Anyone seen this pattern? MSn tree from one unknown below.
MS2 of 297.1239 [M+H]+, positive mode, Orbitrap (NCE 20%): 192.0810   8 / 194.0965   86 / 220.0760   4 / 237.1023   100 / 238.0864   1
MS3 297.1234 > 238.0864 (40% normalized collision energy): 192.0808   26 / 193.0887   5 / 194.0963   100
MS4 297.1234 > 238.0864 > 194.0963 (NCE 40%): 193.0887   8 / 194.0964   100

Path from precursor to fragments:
C17H17N2O3+ -(C2H5NO)-> C15H12NO2+ -(CO2)-> C14H12N+
Formula: C17H16N2O3
Class: Benzazepines / Dibenzazepines
Name: Eslicarbazepine acetate
Smiles: CC(=O)OC1Cc2ccccc2N(C(N)=O)c2ccccc21
